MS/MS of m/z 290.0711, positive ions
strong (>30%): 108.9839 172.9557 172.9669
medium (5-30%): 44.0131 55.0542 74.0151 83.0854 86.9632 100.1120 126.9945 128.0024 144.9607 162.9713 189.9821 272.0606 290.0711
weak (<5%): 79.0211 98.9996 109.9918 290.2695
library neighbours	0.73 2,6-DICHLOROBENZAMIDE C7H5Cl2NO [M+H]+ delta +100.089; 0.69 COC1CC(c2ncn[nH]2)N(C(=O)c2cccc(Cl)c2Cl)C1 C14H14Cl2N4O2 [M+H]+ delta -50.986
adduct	[M+H]+
formula	C13H17Cl2NO2
smiles	c1(Cl)cc(Cl)cc(C(=O)NC(CO)CC(C)C)c1
instrument	Orbitrap ID-X, MSn scans merged into one pseudo-MS2
collision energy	stepped or merged NCE 20/30/40/60
